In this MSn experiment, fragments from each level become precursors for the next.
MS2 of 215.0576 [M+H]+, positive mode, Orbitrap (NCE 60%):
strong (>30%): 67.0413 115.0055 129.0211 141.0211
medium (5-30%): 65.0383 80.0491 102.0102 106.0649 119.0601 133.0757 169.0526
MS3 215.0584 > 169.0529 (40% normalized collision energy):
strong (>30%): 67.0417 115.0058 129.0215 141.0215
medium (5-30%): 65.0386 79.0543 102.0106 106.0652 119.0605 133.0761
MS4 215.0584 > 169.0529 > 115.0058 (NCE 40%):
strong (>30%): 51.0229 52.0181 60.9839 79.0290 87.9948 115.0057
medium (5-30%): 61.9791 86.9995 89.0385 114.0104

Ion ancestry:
C9H12ClN2O2+ -(CH2O2)-> C8H10ClN2+ -(C4H6)-> C4H4ClN2+
{"formula": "C9H11ClN2O2", "smiles": "CC(C(=O)O)n1cc(Cl)c(C2CC2)n1"}
